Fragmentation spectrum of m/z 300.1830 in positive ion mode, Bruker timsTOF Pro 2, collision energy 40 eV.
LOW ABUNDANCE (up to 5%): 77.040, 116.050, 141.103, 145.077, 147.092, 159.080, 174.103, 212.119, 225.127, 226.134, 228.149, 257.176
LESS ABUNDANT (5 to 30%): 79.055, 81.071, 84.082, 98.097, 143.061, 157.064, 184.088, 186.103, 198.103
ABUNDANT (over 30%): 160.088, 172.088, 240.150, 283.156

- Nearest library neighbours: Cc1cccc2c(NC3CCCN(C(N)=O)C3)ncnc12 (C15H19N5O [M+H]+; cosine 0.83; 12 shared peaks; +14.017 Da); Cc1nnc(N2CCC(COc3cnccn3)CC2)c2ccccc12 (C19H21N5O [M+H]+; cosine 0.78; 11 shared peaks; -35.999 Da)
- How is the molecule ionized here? [M+H]+
- Formulas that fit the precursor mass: C8H23ClFN9 (+2.8 ppm), C16H21N5O (+3.7 ppm), C11H27FN3O3P (-5.6 ppm), C13H25N5OS (-7.5 ppm), C15H25NO5 (+8.2 ppm); 15 CHNOPSFCl formulas within 10 ppm
- From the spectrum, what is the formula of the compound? C16H21N5O
- Which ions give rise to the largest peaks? 283.156 C16H19N4O+, 240.150 C15H18N3+, 160.088 C9H10N3+
- Report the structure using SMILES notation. Cc1cccc2c(N3CCCCC3CNC(N)=O)ncnc12
